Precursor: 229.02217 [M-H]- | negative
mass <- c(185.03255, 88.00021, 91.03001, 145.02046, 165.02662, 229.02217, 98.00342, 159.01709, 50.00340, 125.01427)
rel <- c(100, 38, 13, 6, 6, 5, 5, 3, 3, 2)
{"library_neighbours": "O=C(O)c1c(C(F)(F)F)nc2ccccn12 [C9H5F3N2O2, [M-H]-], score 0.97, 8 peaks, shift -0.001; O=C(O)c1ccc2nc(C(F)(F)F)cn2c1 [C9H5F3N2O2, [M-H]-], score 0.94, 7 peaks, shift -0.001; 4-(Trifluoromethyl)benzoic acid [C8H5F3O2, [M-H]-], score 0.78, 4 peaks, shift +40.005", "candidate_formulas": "C12H4F2N2O (+1.2 ppm), C14H8ClF (-1.8 ppm), C8H16Cl2OS (-1.9 ppm), C9H5F3N2O2 (-3.8 ppm), C5H11ClN2O6 (-4.9 ppm); 9 CHNOPSFCl formulas within 5 ppm", "formula": "C9H5F3N2O2", "precursor_ion": "C9H4F3N2O2-", "rdbe": "7", "groups": "carboxylic acid; pyridine; imidazole; trifluoromethyl", "smiles": "O=C(O)c1ccn2cc(C(F)(F)F)nc2c1", "instrument": "Orbitrap ID-X, MSn scans merged into one pseudo-MS2", "collision_energy": "merged NCE 20/30/40/60"}
